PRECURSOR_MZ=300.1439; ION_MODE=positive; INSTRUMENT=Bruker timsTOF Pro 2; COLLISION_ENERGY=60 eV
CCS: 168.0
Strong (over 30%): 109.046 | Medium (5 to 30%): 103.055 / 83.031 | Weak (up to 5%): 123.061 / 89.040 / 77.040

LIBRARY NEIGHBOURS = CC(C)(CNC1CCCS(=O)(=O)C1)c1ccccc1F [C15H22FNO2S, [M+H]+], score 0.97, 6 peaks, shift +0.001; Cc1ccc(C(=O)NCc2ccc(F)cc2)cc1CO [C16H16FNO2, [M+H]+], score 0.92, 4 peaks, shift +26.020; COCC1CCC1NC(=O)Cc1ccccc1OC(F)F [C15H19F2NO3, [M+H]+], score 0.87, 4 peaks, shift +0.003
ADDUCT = [M+H]+
FORMULA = C15H22FNO2S
FRAGMENTS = 109.046 C7H6F+
DIAGNOSTIC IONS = 109.046 = fluorobenzyl
RDBE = 5
GROUPS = sulfone, secondary amine, benzene ring, aryl fluoride
SMILES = CC(C)(CNC1CCCS(=O)(=O)C1)c1cccc(F)c1
